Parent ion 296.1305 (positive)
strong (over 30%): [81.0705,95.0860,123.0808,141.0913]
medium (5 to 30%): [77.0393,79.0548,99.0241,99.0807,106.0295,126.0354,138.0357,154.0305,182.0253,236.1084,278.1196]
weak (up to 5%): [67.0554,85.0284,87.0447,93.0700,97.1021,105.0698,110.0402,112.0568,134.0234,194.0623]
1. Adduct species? [M+H]+
2. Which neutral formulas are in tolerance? C15H18FNO4 (+4.2 ppm), C11H17N7OS (+5.7 ppm), C10H16F3N5O2 (-8.1 ppm); 24 CHNOPSFCl formulas within 10 ppm
3. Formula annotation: C15H18FNO4
4. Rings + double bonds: 7
5. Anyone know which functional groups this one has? carboxylic acid, amide, benzene ring, aryl fluoride
6. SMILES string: O1C(C)CCC1CCC(=O)Nc1ccc(C(=O)O)cc1F
7. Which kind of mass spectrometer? Bruker timsTOF Pro 2
8. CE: stepped 20/40/60 eV
9. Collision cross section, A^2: 170.2
